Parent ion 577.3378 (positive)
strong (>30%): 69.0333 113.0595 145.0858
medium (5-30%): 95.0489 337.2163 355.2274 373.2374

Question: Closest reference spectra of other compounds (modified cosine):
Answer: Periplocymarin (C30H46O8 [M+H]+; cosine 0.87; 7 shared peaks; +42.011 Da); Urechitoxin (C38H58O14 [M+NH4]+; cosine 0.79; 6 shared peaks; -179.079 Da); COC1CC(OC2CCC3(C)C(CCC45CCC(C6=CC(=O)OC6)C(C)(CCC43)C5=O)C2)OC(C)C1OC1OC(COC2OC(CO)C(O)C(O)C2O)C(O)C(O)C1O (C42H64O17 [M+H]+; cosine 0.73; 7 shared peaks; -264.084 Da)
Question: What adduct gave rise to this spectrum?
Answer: [M+H]+
Question: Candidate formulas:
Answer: C26H54Cl2N2O7 (-0.5 ppm), C21H51Cl2N10O2P (-1.0 ppm), C32H48O9 (+1.2 ppm), C27H49ClF4N2O4 (-2.0 ppm); 134 CHNOPSFCl formulas within 5 ppm
Question: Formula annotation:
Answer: C32H48O9
Question: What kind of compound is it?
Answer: Steroid lactones
Question: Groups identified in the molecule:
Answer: ester, lactone, alcohol, methoxy, steroid-type tetracycle
Question: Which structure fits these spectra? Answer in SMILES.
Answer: COC1CC(OC2CCC3(C)C(CCC4C3CCC3(C)C(C5=CC(=O)OC5)C(OC(C)=O)CC43O)C2)OC(C)C1O
Question: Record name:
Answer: Oleandrin
Question: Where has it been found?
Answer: Nerium oleander, Plumeria obtusa
Question: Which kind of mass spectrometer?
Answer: Orbitrap ID-X
Question: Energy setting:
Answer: NCE 20
